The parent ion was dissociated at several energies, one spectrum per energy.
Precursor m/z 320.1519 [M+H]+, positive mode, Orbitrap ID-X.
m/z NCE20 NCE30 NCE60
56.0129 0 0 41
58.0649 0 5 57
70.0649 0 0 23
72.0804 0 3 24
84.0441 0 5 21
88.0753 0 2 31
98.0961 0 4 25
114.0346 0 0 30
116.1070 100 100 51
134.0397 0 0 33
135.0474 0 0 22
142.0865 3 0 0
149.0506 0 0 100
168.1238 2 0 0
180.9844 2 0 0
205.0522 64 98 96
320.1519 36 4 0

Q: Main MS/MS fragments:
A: 205.0522 C9H6FN4O+; 116.1070 C6H14NO+; 98.0961 C6H12N+; 88.0753 C4H10NO+; 84.0441 C4H6NO+; 72.0804 C4H10N+; 70.0649 C4H8N+; 58.0649 C3H8N+
Q: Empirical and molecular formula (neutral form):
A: C15H18FN5O2
Q: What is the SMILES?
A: CC1COCCCN1C(=O)Nc1ccn(-c2ncccc2F)n1
